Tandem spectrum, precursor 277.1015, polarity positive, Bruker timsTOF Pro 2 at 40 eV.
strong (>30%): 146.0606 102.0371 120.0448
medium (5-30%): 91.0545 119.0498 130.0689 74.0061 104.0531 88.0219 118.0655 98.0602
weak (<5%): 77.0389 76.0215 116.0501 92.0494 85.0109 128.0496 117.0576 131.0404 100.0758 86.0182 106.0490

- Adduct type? [M+H]+
- what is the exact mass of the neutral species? 276.0932
- Formula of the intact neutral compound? C14H16N2O2S
- Interpreted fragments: 146.0606 C9H8NO+, 120.0448 C7H6NO+, 102.0371 C4H8NS+
- Resolved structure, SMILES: CC(Oc1ccccc1C#N)C(=O)N1CCSCC1
- Identity: 2-{[1-oxo-1-(thiomorpholin-4-yl)propan-2-yl]oxy}benzonitrile
